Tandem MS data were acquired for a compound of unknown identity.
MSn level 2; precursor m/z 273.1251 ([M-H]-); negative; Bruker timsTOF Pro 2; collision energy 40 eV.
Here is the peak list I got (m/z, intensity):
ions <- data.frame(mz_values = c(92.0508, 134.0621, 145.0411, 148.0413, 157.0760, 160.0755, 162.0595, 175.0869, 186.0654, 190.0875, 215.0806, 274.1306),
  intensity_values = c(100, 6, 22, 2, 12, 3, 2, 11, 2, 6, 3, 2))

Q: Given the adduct [M-H]-, what is the neutral mass? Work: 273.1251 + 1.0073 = 274.1324 Da.
Q: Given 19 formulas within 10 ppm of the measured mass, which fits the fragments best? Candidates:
C8H18N8OS -0.2 ppm, 82%
C15H18N2O3 +2.3 ppm, 96%
C9H19N6O2P +6.1 ppm, 96%
C8H15FN8O2 +7.9 ppm, 98%
Candidate C15H18N2O3 preferred (+2.3 ppm, RDBE 8); candidates such as C8H15FN8O2 achieve the same coverage only with more heteroatom kinds.
Proposed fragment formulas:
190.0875 C11H12NO2-, loss of C4H5NO
175.0869 C10H11N2O-, loss of C5H6O2
160.0755 C10H10NO-, loss of C5H7NO2
157.0760 C10H9N2-, loss of C5H8O3
145.0411 C8H5N2O-, loss of C7H12O2
134.0621 C8H8NO-, loss of C7H9NO2
92.0508 C6H6N-, loss of C9H11NO3
Structural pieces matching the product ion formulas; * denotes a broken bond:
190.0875 *c1ccccc1NC(=O)C1CCCO1
175.0869 *Nc1ccccc1C(=O)NC1CC1
160.0755 *c1ccccc1C(=O)NC1CC1
92.0508 *Nc1ccccc1*
Match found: C15H18N2O3 / O=C(NC1CC1)c1ccccc1NC(=O)C1CCCO1
